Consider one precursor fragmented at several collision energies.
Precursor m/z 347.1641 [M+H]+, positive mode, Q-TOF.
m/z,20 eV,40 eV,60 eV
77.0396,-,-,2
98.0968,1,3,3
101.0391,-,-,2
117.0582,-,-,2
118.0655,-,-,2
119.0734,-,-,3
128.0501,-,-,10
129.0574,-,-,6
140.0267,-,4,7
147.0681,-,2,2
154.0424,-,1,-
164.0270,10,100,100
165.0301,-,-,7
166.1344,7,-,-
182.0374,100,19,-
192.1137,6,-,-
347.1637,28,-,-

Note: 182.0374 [C9H9ClNO+] is the top peak at low CE, replaced by 164.0270 [C9H7ClN+] once the energy is high.
Q: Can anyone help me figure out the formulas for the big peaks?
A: 182.0374 C9H9ClNO+; 164.0270 C9H7ClN+
Q: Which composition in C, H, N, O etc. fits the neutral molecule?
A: C18H23ClN4O
Q: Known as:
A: 4-chloro-N-ethyl-2-{4-[(1H-pyrazol-1-yl)methyl]piperidine-1-carbonyl}aniline
Q: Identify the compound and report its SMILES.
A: CCNc1ccc(Cl)cc1C(=O)N1CCC(Cn2cccn2)CC1
